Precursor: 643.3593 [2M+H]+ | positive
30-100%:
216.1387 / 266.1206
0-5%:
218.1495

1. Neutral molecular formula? C18H27NO2S
2. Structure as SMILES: CC(C)(C)S(=O)Cc1cccc(NC(=O)C2CCCCC2)c1
3. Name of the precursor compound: N-{3-[(2-methylpropane-2-sulfinyl)methyl]phenyl}cyclohexanecarboxamide
4. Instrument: Bruker timsTOF Pro 2
5. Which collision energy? 60 eV
6. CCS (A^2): 250.0
